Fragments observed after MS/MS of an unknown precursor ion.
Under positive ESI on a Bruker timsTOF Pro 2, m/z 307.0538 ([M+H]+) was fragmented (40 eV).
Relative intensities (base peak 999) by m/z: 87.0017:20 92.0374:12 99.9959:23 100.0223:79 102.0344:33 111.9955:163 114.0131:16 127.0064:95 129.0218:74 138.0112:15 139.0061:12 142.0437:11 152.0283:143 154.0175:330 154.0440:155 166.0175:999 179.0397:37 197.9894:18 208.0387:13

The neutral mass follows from [M+H]+ as 307.0538 - 1.0073 = 306.0465 Da.
Of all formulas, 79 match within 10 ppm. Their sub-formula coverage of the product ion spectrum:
C10H10N8S2 -1.5 ppm, 100%
C11H16Cl2N4S -2.4 ppm, 100%
C9H14N4O4S2 +2.9 ppm, 100%
C14H11FN2O3S -3.0 ppm, 100%
C12H11ClN6S +3.5 ppm, 100%
Tie-break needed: C12H11ClN6S = C10H10N8S2 on fragment coverage. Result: C12H11ClN6S (+3.5 ppm, RDBE 10).
Consistent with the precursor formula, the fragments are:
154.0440 C6H8N3S+, loss of C6H4ClN3
152.0283 C6H6N3S+, loss of C6H6ClN3
Cleaved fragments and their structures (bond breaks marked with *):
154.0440 *CNc1nc(C2CC2)ns1
152.0283 *CNc1nc(C2CC2)ns1
Annotation: Clc1ccc2nnc(CNc3nc(C4CC4)ns3)n2c1, C12H11ClN6S
